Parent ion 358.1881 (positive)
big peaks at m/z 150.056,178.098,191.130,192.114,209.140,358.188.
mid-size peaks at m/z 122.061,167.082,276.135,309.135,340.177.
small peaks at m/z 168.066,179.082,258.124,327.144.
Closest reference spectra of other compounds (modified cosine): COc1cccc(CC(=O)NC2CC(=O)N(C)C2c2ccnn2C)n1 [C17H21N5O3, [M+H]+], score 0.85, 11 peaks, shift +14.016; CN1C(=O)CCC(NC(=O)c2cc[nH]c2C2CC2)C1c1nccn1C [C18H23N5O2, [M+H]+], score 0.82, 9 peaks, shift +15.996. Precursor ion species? [M+H]+. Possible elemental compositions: C12H29Cl2N7O (-0.7 ppm), C18H23N5O3 (+2.1 ppm), C16H28N3O4P (-2.6 ppm), C14H31NO7S (-3.6 ppm), C13H29FN3O5P (-5.8 ppm); 43 CHNOPSFCl formulas within 10 ppm. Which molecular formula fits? C18H23N5O3. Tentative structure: COc1cccc(CC(=O)NC2CCC(=O)N(C)C2c2ccnn2C)n1. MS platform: Bruker timsTOF Pro 2. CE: 20 eV. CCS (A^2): 180.0.
